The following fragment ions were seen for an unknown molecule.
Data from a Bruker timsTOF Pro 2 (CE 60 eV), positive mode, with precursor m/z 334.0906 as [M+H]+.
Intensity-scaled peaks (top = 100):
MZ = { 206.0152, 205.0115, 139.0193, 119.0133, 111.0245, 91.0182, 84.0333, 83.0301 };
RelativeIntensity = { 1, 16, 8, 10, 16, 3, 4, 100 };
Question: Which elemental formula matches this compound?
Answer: C14H14F3NO5
Question: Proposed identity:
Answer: methyl 1-({[3-hydroxy-2-(trifluoromethoxy)phenyl]formamido}methyl)cyclopropane-1-carboxylate
Question: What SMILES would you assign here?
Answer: COC(=O)C1(CNC(=O)c2cccc(O)c2OC(F)(F)F)CC1
